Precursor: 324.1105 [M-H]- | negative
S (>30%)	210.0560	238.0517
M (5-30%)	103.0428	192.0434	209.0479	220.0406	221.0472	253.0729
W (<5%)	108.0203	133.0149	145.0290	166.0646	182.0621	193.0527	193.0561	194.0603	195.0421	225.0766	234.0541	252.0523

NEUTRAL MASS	325.1175
FORMULA	C16H15N5O3
PRECURSOR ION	C16H14N5O3-
SMILES	COc1cccc(C(=O)Nc2cccc(-c3nnn[nH]3)c2)c1OC
INSTRUMENT	Bruker timsTOF Pro 2
COLLISION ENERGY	40 eV
CCS	183.1
